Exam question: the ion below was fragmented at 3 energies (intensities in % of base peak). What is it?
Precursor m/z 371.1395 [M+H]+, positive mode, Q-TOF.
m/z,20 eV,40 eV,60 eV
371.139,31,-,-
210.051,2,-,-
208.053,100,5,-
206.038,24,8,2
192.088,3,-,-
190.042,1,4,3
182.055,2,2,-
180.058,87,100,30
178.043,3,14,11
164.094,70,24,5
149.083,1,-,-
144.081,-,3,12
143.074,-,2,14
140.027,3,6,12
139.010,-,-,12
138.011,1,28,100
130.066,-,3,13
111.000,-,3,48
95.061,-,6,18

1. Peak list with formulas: 180.058 C10H11ClN+, 178.043 C10H9ClN+, 164.094 C7H10N5+, 144.081 C10H10N+, 143.074 C10H9N+, 140.027 C7H7ClN+, 138.011 C7H5ClN+, 130.066 C9H8N+
2. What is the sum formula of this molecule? C18H19ClN6O
3. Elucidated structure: CN(C)c1cnc(-c2noc(C3CCN(c4ccccc4Cl)C3)n2)cn1
4. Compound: 5-{5-[1-(2-chlorophenyl)pyrrolidin-3-yl]-1,2,4-oxadiazol-3-yl}-N,N-dimethylpyrazin-2-amine
